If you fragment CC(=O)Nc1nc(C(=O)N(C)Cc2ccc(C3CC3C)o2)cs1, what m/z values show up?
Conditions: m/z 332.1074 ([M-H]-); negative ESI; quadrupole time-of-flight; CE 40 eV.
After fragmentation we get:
Big peaks [30-100%] | 83.0262	141.0130	155.0163	156.0229	174.0931	198.0342
Mid-size peaks [5-30%] | 92.0509	96.9864	97.9957	114.0008	124.9818	182.0032	197.0274	248.0748	256.1084	290.1004	332.1087
Small peaks [0-5%] | 99.0032	191.0527
CCS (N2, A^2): 186.5
